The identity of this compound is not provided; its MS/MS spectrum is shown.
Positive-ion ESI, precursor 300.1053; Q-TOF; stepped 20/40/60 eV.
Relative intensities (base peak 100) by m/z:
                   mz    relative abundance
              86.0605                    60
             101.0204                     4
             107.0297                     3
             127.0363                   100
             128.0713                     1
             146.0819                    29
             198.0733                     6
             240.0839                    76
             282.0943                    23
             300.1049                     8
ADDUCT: [M+H]+
NEUTRAL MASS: 299.0969
PRECURSOR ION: C14H16F2NO4+
FRAGMENTS: 282.0943 C14H14F2NO3+, 240.0839 C12H12F2NO2+, 146.0819 C6H12NO3+, 127.0363 C7H5F2+, 86.0605 C4H8NO+
NEUTRAL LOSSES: H2O (water) to 282.0943; C2H4O2 (acetic acid) to 240.0839
FORMULA: C14H15F2NO4
RDBE: 7
GROUPS: carboxylic acid; amide; benzene ring; morpholine; aryl fluoride
SMILES: C(C(=O)O)C1COCCN1C(=O)Cc1c(F)cccc1F
